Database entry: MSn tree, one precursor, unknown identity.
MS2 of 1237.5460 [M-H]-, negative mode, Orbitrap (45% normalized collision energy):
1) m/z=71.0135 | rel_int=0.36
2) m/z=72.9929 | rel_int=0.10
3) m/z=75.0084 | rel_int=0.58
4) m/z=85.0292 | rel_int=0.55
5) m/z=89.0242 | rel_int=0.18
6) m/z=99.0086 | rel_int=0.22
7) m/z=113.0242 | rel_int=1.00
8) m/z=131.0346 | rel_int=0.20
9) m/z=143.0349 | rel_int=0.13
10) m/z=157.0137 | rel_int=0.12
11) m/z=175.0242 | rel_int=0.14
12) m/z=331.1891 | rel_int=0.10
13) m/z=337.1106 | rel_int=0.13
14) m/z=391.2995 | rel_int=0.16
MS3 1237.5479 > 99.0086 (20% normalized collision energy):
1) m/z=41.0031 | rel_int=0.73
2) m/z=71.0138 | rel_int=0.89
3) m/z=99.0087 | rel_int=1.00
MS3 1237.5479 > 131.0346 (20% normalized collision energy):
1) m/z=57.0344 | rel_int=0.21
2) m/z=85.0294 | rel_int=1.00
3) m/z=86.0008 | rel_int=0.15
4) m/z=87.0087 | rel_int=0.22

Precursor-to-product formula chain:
C57H89O29- -(C53H86O26)-> C4H3O3-
C57H89O29- -(C52H82O25)-> C5H7O4-
Formula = C57H90O29
Smiles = O=C(OC1OC(CO)C(O)C1OC1OC(C)C(OC2OCC(O)C(OC3OCC(O)(CO)C3O)C2O)C(O)C1O)C12CCC(C)(C)CC1C1=CCC3C4(C)CC(O)C(OC5OC(C(=O)O)C(O)C(O)C5O)C(C)(CO)C4C(O)CC3(C)C1(C)CC2O
